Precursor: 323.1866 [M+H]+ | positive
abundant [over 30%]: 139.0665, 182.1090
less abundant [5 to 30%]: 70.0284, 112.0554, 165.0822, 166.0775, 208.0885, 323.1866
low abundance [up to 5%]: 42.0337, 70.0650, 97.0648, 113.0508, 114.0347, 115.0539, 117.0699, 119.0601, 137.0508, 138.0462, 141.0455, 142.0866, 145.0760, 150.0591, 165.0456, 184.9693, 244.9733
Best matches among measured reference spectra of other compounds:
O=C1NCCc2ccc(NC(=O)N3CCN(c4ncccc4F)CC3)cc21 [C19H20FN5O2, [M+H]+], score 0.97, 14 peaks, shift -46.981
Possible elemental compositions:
C9H20F2N10O (+1.1 ppm), C16H31FOS2 (-2.2 ppm), C16H23FN4O2 (-3.7 ppm); 13 CHNOPSFCl formulas within 5 ppm
So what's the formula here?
C16H23FN4O2
State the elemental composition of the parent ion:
C16H24FN4O2+
2D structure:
CC1(CNC(=O)N2CCN(c3ncccc3F)CC2)CCOC1
MS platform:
Orbitrap ID-X
Collision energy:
merged NCE 20/30/60
